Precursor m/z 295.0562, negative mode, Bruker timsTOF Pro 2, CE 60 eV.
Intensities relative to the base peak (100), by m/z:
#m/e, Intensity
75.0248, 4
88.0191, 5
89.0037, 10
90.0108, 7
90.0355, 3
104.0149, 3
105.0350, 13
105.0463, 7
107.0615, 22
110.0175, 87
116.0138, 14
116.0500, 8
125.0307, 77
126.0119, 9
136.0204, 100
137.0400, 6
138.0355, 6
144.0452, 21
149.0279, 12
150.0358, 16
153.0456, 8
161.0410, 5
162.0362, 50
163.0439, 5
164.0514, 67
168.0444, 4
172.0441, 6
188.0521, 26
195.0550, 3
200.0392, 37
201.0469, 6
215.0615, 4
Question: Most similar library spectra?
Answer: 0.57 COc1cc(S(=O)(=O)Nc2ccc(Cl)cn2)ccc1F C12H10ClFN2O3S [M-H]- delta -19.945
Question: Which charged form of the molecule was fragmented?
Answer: [M-H]-
Question: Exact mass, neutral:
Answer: 296.0631
Question: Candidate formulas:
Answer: C13H13FN2O3S (+1.3 ppm), C8H9ClN10O (-4.9 ppm), C13H10F2N2O4 (+8.8 ppm); 60 CHNOPSFCl formulas within 10 ppm
Question: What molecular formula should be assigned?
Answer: C13H13FN2O3S
Question: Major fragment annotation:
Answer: 110.0175 C6H3FO-, 107.0615 C6H7N2-, 105.0463 C6H5N2-, 105.0350 C7H5O-, 89.0037 C6HO-
Question: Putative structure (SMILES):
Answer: COc1cc(S(=O)(=O)Nc2ncccc2C)ccc1F
Question: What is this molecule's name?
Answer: 4-fluoro-3-methoxy-N-(3-methylpyridin-2-yl)benzene-1-sulfonamide
